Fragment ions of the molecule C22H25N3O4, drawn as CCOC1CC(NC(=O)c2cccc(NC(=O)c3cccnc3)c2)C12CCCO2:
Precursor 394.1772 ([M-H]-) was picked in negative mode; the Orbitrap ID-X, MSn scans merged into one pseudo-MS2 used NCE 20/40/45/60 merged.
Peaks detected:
-----
41.9984=100 = CNO-
78.0349=10 = C5H4N-
90.0349=2 = C6H4N-
92.0506=50 = C6H6N-
118.0299=18 = C7H4NO-
121.0408=5 = C6H5N2O-
144.0456=3 = C9H6NO-
159.0564=6 = C9H7N2O-
160.0404=14 = C9H6NO2-
172.0277=2 = C9H4N2O2-
187.0512=63 = C10H7N2O2-
195.0563=6 = C12H7N2O-
266.0934=84 = C15H12N3O2-
394.1775=26 = C22H24N3O4-
-----
